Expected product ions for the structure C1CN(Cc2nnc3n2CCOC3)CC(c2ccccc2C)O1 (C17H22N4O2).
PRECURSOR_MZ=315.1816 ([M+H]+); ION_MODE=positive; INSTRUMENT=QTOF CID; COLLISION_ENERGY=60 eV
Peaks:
77.0393	11 C6H5+
79.0550	9 C6H7+
91.0549	62 C7H7+
103.0550	13 C8H7+
105.0705	99 C8H9+
115.0548	68 C9H7+
117.0684	100
119.0862	23 C9H11+
128.0625	33 C10H8+
130.0658	61 C9H8N+
131.0862	27 C10H11+
132.0823	17 C9H10N+
144.0815	37 C10H10N+
145.0881	19 C10H11N+
158.0973	9 C11H12N+
160.1127	14 C11H14N+
CCS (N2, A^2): 180.0
